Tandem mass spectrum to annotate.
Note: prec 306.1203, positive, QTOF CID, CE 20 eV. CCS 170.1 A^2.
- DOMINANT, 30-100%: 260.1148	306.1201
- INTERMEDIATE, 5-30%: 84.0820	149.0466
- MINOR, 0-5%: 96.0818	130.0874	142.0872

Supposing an [M+H]+ ion, M works out to 306.1203 - 1.0073 = 305.1130 Da.
Of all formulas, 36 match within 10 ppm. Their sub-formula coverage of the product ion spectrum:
C10H16FN5O5 -1.7 ppm, 100%
C13H15N5O4 +2.0 ppm, 100%
C11H20N3O5P -3.4 ppm, 100%
C13H23NO3S2 +3.6 ppm, 100%
C12H20ClN3O4 -4.0 ppm, 100%
Fragment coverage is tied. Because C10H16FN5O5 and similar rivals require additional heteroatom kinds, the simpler C13H15N5O4 is chosen (+2.0 ppm; RDBE 9).
Main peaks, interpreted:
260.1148 C12H14N5O2+, loss of formic acid (or H2O + CO) (CH2O2)
149.0466 C6H5N4O+, loss of C7H11NO3
130.0874 C6H12NO2+, loss of C7H4N4O2
84.0820 C5H10N+, loss of C8H6N4O4
Substructures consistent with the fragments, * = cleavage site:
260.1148 *C1CCC(C)N1C(=O)Cn1[nH]cc2c(=O)ncnc1-2
149.0466 *Cn1[nH]cc2c(=O)ncnc1-2
130.0874 *N1C(C)CCC1C(=O)O
84.0820 *C1CCC(C)N1*
Identification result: rac-(2R,5R)-5-methyl-1-(2-{4-oxo-1H,2H,4H-pyrazolo[3,4-d]pyrimidin-1-yl}acetyl)pyrrolidine-2-carboxylic acid (C13H15N5O4) with SMILES CC1CCC(C(=O)O)N1C(=O)Cn1[nH]cc2c(=O)ncnc1-2.
